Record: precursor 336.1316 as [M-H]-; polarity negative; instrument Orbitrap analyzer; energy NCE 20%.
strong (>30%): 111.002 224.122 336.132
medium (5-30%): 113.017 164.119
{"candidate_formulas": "C10H15F4N9 (+0.7 ppm), C15H23N5S2 (-1.8 ppm), C11H23ClF3N3O3 (+2.6 ppm), C16H29Cl2NS (-2.7 ppm), C15H26ClFNO2P (+4.5 ppm); 27 CHNOPSFCl formulas within 5 ppm", "formula": "C15H23N5S2", "groups": "tertiary amine; thioether; imidazole", "smiles": "Cc1cn2nc(NCC3(N4CCSCC4)CCCC3)sc2n1"}
